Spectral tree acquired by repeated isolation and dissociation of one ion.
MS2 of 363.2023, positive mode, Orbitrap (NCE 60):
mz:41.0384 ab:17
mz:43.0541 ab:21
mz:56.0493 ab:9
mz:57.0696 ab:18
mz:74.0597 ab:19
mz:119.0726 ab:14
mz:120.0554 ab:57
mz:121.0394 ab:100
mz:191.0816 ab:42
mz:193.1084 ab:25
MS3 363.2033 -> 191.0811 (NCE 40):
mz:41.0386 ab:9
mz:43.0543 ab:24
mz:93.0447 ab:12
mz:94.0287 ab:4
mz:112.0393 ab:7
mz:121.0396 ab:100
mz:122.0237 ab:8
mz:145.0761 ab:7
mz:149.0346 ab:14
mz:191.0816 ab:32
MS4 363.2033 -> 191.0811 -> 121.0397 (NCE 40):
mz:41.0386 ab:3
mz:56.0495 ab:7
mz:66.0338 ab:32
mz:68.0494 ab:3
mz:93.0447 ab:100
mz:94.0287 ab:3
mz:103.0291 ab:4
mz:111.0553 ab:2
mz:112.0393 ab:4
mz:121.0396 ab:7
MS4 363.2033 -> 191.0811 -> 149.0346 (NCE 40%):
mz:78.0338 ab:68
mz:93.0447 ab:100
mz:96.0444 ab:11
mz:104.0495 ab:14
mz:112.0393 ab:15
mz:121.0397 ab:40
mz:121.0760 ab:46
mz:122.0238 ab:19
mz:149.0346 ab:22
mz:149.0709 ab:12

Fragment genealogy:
C18H27N4O4+ -(C8H16N2O2)-> C10H11N2O2+ -(C4H6O)-> C6H5N2O+
C18H27N4O4+ -(C8H16N2O2)-> C10H11N2O2+ -(C3H6)-> C7H5N2O2+
Adduct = [M+H]+
Formula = C18H26N4O4
Smiles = CC(C)C(=O)Nc1ncccc1C(=O)NC1CN(C(=O)OC(C)(C)C)C1
